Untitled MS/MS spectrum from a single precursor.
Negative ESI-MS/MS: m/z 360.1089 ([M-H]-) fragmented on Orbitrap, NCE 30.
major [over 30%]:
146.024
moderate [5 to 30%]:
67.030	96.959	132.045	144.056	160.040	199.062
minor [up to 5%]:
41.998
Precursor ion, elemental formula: C19H14N5O3-. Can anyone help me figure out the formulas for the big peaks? 199.062 C10H7N4O-, 146.024 C8H4NO2-, 67.030 C3H3N2-. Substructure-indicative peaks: 41.998 = cyanate. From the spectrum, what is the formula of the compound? C19H15N5O3. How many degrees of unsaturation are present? 15. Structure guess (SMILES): O=C(CN1C(=O)c2ccccc2C1=O)NCc1cccnc1-n1ccnc1.
